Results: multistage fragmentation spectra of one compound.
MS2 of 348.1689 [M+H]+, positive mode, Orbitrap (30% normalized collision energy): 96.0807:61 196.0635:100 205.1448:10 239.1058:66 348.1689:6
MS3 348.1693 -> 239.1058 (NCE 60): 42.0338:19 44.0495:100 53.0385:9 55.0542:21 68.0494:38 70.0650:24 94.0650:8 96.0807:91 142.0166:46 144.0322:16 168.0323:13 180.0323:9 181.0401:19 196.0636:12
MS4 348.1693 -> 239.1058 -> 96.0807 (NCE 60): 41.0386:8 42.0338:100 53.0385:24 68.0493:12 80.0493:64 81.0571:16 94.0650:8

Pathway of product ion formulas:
C16H23ClN7+ -(C5H7N3)-> C11H16ClN4+ -(C5H6ClN3)-> C6H10N+
FORMULA: C16H22ClN7
SMILES: CN(c1ncc(Cl)cn1)C1CCN(Cc2nnc3n2CCC3)CC1
